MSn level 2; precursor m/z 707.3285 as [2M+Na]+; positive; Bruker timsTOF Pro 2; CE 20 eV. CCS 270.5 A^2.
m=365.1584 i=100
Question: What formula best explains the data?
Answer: C18H22N4O3
Question: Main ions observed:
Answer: 365.1584 C18H22N4NaO3+
